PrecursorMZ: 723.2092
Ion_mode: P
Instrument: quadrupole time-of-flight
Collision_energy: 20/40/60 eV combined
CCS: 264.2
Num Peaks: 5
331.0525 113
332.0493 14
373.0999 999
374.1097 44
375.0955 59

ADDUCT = [2M+Na]+
FORMULA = C17H19FN2O3S
RDBE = 9
